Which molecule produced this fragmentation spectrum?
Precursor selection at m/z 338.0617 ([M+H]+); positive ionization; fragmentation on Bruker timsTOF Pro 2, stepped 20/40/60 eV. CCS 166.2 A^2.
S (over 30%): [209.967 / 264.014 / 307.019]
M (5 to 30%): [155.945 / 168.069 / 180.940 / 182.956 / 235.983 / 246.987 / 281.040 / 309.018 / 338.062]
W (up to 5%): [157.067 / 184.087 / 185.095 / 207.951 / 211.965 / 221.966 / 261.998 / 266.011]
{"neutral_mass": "337.0538", "fragments": "307.019 C12H12BrN4O+, 281.040 C11H14BrN4+, 264.014 C11H11BrN3+, 235.983 C9H7BrN3+, 209.967 C7H5BrN3+, 182.956 C6H4BrN2+, 180.940 C6H2BrN2+, 155.945 C5H3BrN+", "formula": "C13H16BrN5O", "groups": "nitrile, urea, pyridine, piperidine, aryl bromide", "smiles": "CNC(=O)NC1CCN(c2ncc(Br)cc2C#N)CC1"}
